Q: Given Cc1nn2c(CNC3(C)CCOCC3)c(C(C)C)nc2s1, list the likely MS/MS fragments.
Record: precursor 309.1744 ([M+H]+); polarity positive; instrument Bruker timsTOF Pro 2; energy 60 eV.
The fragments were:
>30% at m/z 101.018,140.028,182.075.
5-30% at m/z 71.991,74.006,87.027,99.002,99.014,114.038,126.026,141.049.
<5% at m/z 81.058,82.065,84.081,167.052.
Ion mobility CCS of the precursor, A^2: 177.8
